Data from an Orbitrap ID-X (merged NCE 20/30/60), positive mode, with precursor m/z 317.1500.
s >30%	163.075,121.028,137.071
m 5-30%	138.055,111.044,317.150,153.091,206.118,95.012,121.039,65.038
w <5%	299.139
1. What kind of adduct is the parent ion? [M+H]+
2. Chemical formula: C17H20N2O4
3. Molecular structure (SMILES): CCCOc1cccc(C(=O)NCCNC(=O)c2ccco2)c1
